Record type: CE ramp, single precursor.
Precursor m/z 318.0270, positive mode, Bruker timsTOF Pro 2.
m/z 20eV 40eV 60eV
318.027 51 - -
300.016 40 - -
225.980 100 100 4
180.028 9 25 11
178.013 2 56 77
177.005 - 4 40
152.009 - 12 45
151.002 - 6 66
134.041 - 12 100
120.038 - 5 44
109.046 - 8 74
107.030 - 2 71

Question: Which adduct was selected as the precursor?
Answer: [M+H]+
Question: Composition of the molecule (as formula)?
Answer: C12H12FNO4S2
Question: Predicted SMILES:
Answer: c1(S(=O)(=O)CC(O)CO)nc(-c2ccc(F)cc2)cs1
